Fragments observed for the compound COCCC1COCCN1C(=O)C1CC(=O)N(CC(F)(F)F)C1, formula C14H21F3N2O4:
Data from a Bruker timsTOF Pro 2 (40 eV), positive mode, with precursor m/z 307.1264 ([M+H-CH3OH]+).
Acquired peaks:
Tall (above 30% of base peak) | 86.060 [C4H8NO+] 166.048 [C6H7F3NO+]
Medium (5-30%) | 112.037 [C3H5F3N+] 138.054 [C7H8NO2+] 140.072 146.041 [C6H6F2NO+] 168.067 [C8H10NO3+] 168.102 [C9H14NO2+] 279.095 [C11H14F3N2O3+] 307.126 [C13H18F3N2O3+]
Short (below 5%) | 87.068 [C4H9NO+] 110.021 [C3H3F3N+] 118.046 [C5H6F2N+]
CCS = 160.7
